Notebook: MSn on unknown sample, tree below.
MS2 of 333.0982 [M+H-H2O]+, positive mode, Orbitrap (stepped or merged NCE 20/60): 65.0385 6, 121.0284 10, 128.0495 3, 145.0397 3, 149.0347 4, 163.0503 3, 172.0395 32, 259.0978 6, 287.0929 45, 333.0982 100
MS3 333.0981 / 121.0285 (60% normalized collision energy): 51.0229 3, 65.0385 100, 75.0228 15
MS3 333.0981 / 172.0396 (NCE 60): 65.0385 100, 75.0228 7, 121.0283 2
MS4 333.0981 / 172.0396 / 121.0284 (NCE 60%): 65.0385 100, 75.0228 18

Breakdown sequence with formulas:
C18H13N4O3+, minus C11H8N4O gives C7H5O2+
Question: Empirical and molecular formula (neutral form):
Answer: C18H14N4O4
Question: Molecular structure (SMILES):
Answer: O=C(O)c1cccc(Nc2ccnc(Nc3ccccc3C(=O)O)n2)c1
